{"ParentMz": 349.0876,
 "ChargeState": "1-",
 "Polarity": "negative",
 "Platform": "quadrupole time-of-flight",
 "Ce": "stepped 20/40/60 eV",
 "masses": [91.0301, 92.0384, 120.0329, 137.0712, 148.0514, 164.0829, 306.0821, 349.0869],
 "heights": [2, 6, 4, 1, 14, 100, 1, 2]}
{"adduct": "[M-H]-", "formula": "C16H16ClFN4O2", "smiles": "CN(C)C(=O)c1ccc(NC(=O)NCc2ccc(F)c(Cl)c2)nc1"}
